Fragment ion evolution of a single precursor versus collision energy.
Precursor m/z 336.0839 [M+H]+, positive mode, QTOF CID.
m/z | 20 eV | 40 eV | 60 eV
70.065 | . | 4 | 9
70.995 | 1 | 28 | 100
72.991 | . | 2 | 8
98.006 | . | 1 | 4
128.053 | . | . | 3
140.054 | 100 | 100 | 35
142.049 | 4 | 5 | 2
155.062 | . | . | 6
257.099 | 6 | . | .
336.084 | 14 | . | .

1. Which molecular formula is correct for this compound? C15H17N3O2S2
2. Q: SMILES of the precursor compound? CC(C)c1nc(CN(c2ccc(C#N)cc2)S(C)(=O)=O)cs1
3. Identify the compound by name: N-(4-cyanophenyl)-N-{[2-(propan-2-yl)-1,3-thiazol-4-yl]methyl}methanesulfonamide
